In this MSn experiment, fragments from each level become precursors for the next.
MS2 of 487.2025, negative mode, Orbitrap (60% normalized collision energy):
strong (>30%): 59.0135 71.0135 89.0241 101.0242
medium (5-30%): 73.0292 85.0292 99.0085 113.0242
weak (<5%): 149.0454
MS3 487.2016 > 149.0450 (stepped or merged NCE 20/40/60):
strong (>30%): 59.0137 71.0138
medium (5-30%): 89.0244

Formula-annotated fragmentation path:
C19H35O14- -(C14H26O9)-> C5H9O5-
Name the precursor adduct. [M+HCOO]-. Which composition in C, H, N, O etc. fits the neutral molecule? C18H34O12. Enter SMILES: CC(C)C(O)(CO)CCOC1OC(COC2OCC(O)(CO)C2O)C(O)C(O)C1O.
